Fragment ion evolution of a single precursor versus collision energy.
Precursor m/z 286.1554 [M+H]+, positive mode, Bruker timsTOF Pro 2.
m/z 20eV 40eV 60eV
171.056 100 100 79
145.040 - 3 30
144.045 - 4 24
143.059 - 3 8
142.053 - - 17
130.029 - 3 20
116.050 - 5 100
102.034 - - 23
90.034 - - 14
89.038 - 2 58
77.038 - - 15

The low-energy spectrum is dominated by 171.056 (C10H7N2O+), the high-energy spectrum by 116.050 (C8H6N+).
{"fragments": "171.056 C10H7N2O+; 144.045 C9H6NO+; 142.053 C9H6N2+; 130.029 C8H4NO+; 116.050 C8H6N+; 102.034 C7H4N+; 90.034 C6H4N+; 89.038 C7H5+", "formula": "C16H19N3O2", "smiles": "O=C(NCCC1CCCO1)c1ccccc1-n1cccn1"}
